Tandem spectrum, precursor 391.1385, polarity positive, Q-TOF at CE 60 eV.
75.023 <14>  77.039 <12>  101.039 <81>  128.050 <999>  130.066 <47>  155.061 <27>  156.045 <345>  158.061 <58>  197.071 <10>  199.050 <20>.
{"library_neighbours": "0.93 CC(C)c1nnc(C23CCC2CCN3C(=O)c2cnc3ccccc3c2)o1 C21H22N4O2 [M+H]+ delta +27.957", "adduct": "[M+H]+", "formula": "C19H17F3N4O2", "smiles": "O=C(c1cnc2ccccc2c1)N1CCCCC1c1nnc(CC(F)(F)F)o1"}
